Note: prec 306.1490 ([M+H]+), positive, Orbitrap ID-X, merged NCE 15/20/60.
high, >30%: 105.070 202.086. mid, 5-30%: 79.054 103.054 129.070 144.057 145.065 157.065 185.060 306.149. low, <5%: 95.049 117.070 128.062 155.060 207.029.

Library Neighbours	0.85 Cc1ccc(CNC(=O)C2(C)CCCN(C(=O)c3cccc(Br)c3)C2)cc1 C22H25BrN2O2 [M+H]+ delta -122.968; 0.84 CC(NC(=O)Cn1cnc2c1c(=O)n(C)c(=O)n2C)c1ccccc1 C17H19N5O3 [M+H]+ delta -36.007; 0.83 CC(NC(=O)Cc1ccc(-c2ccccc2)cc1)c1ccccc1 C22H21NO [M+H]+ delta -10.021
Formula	C20H19NO2
Groups	amide, benzene ring
Name	2-(1-naphthyloxy)-N-(1-phenylethyl)acetamide
Smiles	CC(NC(=O)COc1cccc2ccccc12)c1ccccc1
